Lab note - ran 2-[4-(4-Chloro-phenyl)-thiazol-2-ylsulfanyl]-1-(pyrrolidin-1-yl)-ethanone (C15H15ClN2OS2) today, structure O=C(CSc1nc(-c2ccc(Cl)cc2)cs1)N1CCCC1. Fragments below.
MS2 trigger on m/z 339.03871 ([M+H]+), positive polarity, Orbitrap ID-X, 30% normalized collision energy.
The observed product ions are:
large (30-100%): 267.96530	239.97035. medium (5-30%): 72.08062. small (0-5%): 112.07558	195.99811	102.96694	84.08060	339.03840.
